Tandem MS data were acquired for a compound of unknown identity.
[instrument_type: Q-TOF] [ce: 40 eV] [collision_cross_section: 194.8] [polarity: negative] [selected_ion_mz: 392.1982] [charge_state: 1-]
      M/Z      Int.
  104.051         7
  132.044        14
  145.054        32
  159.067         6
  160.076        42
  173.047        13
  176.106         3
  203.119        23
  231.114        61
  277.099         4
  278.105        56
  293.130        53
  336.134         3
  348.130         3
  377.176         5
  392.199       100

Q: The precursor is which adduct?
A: [M-H]-
Q: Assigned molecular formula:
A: C23H27N3O3
Q: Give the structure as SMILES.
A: CCC(C)NC(=O)c1cccc(CNC(=O)c2ccc3c(c2)NC(=O)C3(C)C)c1
